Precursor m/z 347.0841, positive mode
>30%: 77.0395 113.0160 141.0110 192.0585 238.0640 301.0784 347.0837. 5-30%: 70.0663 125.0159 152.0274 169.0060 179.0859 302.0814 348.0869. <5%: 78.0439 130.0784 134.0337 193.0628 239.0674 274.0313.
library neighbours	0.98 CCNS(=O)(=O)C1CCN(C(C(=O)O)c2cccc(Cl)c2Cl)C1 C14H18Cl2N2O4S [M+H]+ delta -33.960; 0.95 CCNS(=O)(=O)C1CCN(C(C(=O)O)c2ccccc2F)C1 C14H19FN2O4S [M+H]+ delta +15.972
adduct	[M+H]+
formula	C14H19ClN2O4S
fragments	301.0784 C13H18ClN2O2S+; 192.0585 C11H11ClN+; 141.0110 C5H5N2OS+
smiles	CCNS(=O)(=O)C1CCN(C(C(=O)O)c2cccc(Cl)c2)C1
instrument	Bruker timsTOF Pro 2
collision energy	20/40/60 eV combined
ccs	176.6
